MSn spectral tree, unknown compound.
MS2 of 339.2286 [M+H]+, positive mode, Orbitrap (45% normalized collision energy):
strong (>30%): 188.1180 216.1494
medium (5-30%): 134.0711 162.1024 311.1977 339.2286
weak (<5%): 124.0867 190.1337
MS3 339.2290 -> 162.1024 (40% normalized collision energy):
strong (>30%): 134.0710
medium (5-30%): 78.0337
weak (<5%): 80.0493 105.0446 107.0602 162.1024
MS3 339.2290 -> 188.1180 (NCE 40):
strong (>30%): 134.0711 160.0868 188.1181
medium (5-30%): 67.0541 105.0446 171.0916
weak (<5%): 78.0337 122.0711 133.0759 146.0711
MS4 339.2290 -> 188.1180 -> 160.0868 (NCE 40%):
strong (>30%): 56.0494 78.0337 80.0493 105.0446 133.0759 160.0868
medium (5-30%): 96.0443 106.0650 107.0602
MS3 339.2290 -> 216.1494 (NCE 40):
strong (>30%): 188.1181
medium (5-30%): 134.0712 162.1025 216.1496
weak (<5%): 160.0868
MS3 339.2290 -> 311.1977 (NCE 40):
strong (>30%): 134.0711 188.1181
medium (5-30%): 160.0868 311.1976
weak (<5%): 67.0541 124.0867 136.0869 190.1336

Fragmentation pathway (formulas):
C19H27N6+ -(C10H15N3)-> C9H12N3+
C19H27N6+ -(C8H13N3)-> C11H14N3+ -(C2H4)-> C9H10N3+
C19H27N6+ -(C6H9N3)-> C13H18N3+
C19H27N6+ -(C2H4)-> C17H23N6+
1. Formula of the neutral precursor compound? C19H26N6
2. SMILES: Cc1cnc(N(C)C2CCCN(c3cc(C4CCC4)ncn3)C2)nc1
